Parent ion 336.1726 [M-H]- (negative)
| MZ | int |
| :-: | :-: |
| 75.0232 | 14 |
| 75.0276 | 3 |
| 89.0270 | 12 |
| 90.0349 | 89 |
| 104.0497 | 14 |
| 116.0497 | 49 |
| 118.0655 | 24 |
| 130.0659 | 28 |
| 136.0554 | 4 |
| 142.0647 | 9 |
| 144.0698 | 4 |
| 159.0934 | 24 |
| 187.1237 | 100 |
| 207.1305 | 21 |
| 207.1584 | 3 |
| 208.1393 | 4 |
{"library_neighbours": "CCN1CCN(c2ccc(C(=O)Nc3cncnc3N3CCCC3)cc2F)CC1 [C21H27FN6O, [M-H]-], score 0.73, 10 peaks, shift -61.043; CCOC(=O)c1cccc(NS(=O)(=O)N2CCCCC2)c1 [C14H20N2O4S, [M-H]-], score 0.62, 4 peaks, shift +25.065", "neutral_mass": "337.1802", "formula": "C17H24FN3O3", "smiles": "N1(c2ccc(C(=O)N(C)CCC(=O)O)cc2F)CCN(CC)CC1", "instrument": "Bruker timsTOF Pro 2", "collision_energy": "60 eV", "ccs": "195.0"}
